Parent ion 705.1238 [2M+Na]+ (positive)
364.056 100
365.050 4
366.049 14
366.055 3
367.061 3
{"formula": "C14H16FN3O2S2", "precursor_ion": "C28H32F2N6NaO4S4+", "fragments": "364.056 C14H16FN3NaO2S2+", "instrument": "Bruker timsTOF Pro 2", "collision_energy": "20 eV", "ccs": "237.3"}
